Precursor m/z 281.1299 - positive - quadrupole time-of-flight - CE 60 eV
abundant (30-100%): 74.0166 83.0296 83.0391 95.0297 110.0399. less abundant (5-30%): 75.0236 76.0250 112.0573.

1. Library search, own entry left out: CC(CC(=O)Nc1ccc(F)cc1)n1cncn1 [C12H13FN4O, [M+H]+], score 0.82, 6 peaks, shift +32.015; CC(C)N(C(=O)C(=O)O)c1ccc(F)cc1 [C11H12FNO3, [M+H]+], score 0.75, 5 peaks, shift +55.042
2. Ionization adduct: [M+H]+
3. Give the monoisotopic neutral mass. 280.1223
4. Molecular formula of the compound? C14H17FN2O3
5. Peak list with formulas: 112.0573 C6H7FN+; 110.0399 C6H5FN+; 95.0297 C6H4F+
6. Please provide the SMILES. CC1CCOCCN1C(=O)C(=O)Nc1cccc(F)c1
